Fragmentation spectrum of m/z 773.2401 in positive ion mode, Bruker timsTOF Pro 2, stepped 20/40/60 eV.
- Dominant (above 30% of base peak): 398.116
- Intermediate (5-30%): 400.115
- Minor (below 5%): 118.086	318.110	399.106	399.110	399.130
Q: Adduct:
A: [2M+Na]+
Q: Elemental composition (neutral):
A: C18H21N3O4S
Q: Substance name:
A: N-{3-[4-(2-hydroxyphenyl)piperazine-1-carbonyl]phenyl}methanesulfonamide
Q: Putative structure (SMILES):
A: O=S(C)(=O)Nc1cccc(C(=O)N2CCN(c3ccccc3O)CC2)c1
